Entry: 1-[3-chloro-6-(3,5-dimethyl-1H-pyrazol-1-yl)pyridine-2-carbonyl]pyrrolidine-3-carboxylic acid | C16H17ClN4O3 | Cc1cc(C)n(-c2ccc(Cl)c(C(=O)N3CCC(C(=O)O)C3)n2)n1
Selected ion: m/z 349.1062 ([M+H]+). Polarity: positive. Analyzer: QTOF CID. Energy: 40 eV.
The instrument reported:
171.080:100 206.049:50 170.072:6 234.044:4 224.059:2
